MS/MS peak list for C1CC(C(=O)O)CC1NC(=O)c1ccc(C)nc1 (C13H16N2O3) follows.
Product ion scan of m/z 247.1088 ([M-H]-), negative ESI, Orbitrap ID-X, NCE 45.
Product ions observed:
tall, >30% | 92.0504 [C6H6N-]
medium, 5-30% | 41.9983 [CNO-]; 111.0451 [C6H7O2-]; 135.0563 [C7H7N2O-]; 247.1090 [C13H15N2O3-]
short, <5% | 143.0610 [C9H7N2-]
